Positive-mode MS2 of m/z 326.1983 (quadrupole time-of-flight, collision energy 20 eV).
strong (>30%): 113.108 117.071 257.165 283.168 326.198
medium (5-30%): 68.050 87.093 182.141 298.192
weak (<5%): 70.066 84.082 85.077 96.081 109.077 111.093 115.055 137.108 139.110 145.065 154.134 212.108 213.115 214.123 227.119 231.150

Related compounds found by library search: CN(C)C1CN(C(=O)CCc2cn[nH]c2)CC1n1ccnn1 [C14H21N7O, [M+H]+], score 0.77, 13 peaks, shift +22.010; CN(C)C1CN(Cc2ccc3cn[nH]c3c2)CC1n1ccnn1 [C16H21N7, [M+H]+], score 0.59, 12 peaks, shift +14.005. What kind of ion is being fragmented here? [M+H]+. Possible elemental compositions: C18H23N5O (+2.3 ppm), C16H28N3O2P (-2.7 ppm), C13H23F4N5 (+6.3 ppm), C14H29ClFN3O2 (-6.8 ppm); 21 CHNOPSFCl formulas within 10 ppm. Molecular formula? C18H23N5O. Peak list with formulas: 257.165 C16H21N2O+, 231.150 C14H19N2O+, 182.141 C8H16N5+, 117.071 C9H9+, 113.108 C6H13N2+, 87.093 C4H11N2+, 84.082 C5H10N+, 68.050 C4H6N+. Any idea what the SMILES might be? CN(C)C1CN(C(=O)C2Cc3ccccc3C2)CC1n1ccnn1.
